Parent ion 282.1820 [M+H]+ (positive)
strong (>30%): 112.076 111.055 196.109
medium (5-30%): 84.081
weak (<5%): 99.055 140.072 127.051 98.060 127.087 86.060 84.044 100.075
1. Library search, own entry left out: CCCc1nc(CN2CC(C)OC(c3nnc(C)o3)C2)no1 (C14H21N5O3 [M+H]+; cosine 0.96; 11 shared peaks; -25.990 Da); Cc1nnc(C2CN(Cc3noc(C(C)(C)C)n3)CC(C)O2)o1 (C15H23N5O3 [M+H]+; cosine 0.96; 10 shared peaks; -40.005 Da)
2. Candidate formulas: C11H24FN3O4 (-1.3 ppm), C14H23N3O3 (+2.8 ppm), C14H26ClF2N (+9.0 ppm); 11 CHNOPSFCl formulas within 10 ppm
3. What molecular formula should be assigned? C14H23N3O3
4. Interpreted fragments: 196.109 C9H14N3O2+; 112.076 C6H10NO+; 111.055 C5H7N2O+; 99.055 C4H7N2O+; 84.081 C5H10N+
5. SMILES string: Cc1nnc(C2CN(CCC3(O)CCC3)CC(C)O2)o1
6. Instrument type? Bruker timsTOF Pro 2
7. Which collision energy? 40 eV
8. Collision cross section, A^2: 170.7
